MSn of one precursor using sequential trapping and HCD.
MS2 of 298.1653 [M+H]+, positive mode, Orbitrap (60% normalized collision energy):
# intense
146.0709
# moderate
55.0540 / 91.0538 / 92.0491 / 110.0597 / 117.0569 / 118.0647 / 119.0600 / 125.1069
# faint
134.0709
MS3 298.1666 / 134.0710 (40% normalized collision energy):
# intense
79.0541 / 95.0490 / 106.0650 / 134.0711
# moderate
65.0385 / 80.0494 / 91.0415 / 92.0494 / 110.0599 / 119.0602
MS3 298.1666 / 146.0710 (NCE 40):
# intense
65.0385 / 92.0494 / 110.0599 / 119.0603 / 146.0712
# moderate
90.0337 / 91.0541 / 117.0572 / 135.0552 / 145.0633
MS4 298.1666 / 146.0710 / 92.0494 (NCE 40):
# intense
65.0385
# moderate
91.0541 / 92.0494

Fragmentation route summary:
C16H20N5O+, minus C9H12N2O gives C7H8N3+
C16H20N5O+, minus C8H12N2O gives C8H8N3+, minus C2H2N2 gives C6H6N+
- Best-fit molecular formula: C16H19N5O
- Canonical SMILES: Cc1cnc2c(cnn2Cc2nc(C3CCCCC3)no2)c1
